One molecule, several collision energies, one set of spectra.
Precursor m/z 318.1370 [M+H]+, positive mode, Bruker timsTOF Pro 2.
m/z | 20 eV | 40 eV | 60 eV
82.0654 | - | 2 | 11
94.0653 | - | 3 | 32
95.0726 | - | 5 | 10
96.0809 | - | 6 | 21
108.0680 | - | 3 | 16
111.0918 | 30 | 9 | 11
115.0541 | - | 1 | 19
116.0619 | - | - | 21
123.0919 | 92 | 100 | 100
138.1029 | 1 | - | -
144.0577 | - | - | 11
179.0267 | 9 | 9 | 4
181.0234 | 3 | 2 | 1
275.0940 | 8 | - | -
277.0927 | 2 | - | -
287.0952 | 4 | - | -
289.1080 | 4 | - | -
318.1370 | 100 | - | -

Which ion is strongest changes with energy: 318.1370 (C17H21ClN3O+) at the low end, 123.0919 (C7H11N2+) at the high end.
Question: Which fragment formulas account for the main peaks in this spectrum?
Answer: 123.0919 C7H11N2+, 116.0619 C9H8+, 115.0541 C9H7+, 111.0918 C6H11N2+, 108.0680 C6H8N2+, 94.0653 C6H8N+, 82.0654 C5H8N+
Question: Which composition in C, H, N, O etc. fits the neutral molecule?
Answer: C17H20ClN3O
Question: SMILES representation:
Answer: Cc1nn(C)c(C)c1CNCC1=Cc2cc(Cl)ccc2OC1
